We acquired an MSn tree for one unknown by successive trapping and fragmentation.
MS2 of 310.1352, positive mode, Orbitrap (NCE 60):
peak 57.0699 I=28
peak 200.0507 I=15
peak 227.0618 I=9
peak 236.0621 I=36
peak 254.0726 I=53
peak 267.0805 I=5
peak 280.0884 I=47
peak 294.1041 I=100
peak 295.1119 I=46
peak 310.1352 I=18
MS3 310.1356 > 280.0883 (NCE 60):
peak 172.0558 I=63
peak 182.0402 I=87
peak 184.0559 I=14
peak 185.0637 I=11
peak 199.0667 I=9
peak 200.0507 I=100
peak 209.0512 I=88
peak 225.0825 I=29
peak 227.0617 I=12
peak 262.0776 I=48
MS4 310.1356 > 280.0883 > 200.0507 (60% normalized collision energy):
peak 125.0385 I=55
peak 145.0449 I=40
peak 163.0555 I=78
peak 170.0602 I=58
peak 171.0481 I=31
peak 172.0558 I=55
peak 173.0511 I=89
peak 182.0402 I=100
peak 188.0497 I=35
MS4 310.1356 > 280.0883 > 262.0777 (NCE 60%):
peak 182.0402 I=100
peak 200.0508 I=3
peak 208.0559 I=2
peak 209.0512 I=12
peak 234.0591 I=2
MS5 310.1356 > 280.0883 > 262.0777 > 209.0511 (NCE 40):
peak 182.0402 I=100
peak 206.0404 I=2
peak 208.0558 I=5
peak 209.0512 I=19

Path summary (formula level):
C18H17FN3O+ -(C2H6)-> C16H11FN3O+ -(H2O)-> C16H9FN3+ -(C3H3N)-> C13H6FN2+
adduct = [M+H]+
formula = C18H16FN3O
smiles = c1c[nH]c(=O)c2c3cc(F)ccc3c3[nH]c(C(C)(C)C)nc3c12
name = Pyridone 6
